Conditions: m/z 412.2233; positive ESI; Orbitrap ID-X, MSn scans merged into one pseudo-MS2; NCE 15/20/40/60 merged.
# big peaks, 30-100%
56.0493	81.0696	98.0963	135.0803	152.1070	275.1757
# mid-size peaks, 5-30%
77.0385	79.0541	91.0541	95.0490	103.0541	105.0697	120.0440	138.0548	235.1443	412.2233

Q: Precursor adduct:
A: [M+H]+
Q: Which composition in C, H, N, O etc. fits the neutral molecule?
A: C23H29N3O4
Q: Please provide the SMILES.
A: COc1ccc(CCNC(=O)NC2CCCC(OC(=O)Nc3ccccc3)C2)cc1
